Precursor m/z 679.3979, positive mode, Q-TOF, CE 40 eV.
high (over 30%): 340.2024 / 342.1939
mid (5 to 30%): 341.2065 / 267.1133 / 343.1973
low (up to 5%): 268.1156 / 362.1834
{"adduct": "[2M+H]+", "formula": "C20H25N3O2", "smiles": "Cc1ccc(CC(=O)Nc2ccc(C)c(C(=O)N(C)C(C)C)c2)cn1"}
